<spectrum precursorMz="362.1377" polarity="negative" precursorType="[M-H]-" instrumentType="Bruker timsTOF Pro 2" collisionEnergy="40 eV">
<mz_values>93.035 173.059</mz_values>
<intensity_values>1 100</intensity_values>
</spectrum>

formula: C20H20F3NO2
precursor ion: C20H19F3NO2-
fragments: 173.059 C9H8F3-
name: N-(3-methyl-3,4-dihydro-2H-1-benzopyran-4-yl)-2-[3-(2,2,2-trifluoroethyl)phenyl]acetamide
smiles: CC1COc2ccccc2C1NC(=O)Cc1cccc(CC(F)(F)F)c1
